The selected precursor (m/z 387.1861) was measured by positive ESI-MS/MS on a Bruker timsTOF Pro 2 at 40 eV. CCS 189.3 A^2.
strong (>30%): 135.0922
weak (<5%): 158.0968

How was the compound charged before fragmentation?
[M+H]+
Composition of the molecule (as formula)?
C20H26N4O2S
Give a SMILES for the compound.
n1c(CN(Cc2ccccc2C(C)(C)C#N)S(C)(=O)=O)cn2c1CCCC2
